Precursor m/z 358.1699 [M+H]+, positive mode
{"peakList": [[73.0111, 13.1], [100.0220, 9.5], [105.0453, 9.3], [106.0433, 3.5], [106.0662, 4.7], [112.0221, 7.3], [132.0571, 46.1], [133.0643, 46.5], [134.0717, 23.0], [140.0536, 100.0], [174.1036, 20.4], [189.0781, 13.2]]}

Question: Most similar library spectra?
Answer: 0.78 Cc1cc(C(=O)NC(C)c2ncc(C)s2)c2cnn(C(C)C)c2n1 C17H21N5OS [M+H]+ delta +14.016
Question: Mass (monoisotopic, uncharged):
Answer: 357.1623
Question: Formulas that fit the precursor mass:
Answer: C18H23N5OS (+0.8 ppm), C14H29ClFN3O2S (-7.5 ppm), C15H33ClNO2PS (-8.9 ppm); 52 CHNOPSFCl formulas within 10 ppm
Question: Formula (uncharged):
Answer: C18H23N5OS
Question: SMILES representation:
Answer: Cc1cc(C(=O)NCC(C)c2ncc(C)s2)c2cnn(C(C)C)c2n1
Question: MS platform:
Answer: Bruker timsTOF Pro 2
Question: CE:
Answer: 60 eV
Question: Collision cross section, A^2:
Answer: 194.7
